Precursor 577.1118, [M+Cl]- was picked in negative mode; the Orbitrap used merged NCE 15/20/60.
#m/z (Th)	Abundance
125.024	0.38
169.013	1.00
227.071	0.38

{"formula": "C27H26O12", "class": "Phenylpropanoids and polyketides / Stilbenes", "np_class": "Shikimates and Phenylpropanoids > Stilbenoids", "smiles": "O=C(OCC1OC(Oc2ccc(C=Cc3cc(O)cc(O)c3)cc2)C(O)C(O)C1O)c1cc(O)c(O)c(O)c1", "name": "Resveratrol 4'-(6-galloylglucoside)"}
